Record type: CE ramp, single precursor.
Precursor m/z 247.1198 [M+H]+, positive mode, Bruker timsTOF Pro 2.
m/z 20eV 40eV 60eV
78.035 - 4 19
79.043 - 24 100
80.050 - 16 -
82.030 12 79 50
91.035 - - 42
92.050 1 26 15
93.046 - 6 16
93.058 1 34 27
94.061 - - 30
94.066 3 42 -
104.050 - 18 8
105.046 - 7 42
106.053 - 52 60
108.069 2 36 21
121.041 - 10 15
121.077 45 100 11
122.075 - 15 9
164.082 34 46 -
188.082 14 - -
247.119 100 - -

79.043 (C5H5N+) becomes the base peak at high energy, while 247.119 (C12H15N4O2+) holds that role at low energy.
What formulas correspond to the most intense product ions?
164.082 C8H10N3O+, 121.077 C7H9N2+, 121.041 C6H5N2O+, 108.069 C6H8N2+, 106.053 C6H6N2+, 105.046 C6H5N2+, 104.050 C7H6N+, 93.046 C5H5N2+
Which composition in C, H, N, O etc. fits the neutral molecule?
C12H14N4O2
Candidate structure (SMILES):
Cc1cc(C(=O)Nc2cccc(N(C)C)n2)on1
